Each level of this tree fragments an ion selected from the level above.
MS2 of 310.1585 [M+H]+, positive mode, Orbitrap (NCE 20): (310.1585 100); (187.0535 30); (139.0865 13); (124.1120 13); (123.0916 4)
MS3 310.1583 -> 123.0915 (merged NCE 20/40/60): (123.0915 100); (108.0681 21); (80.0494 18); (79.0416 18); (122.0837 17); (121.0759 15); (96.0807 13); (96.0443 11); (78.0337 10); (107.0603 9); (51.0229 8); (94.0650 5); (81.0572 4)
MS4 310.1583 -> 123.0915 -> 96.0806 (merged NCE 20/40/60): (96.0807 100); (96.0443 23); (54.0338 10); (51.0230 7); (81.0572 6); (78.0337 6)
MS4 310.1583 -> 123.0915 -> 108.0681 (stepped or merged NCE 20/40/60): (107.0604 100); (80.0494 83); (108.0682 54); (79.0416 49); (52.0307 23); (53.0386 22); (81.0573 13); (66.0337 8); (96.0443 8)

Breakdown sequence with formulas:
C15H24N3O2S+ -(C8H13NO2S)-> C7H11N2+ -(CHN)-> C6H10N+
C15H24N3O2S+ -(C8H13NO2S)-> C7H11N2+ -(CH3)-> C6H8N2+
State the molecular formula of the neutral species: C15H23N3O2S
Candidate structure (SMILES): CN(C)c1ccc(S(=O)(=O)N2CCCC2C2CCC2)cn1
Proposed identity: 5-[(2-cyclobutylpyrrolidin-1-yl)sulfonyl]-N,N-dimethylpyridin-2-amine
